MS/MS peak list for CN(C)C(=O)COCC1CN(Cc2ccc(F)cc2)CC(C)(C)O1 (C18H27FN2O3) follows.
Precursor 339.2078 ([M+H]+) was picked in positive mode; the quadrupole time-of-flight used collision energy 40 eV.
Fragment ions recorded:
Strong (30-100%): 109.0456. Medium (5-30%): 126.0921	146.0818	104.0715. Weak (0-5%): 84.0820	86.0611	83.0302.
CCS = 181.1
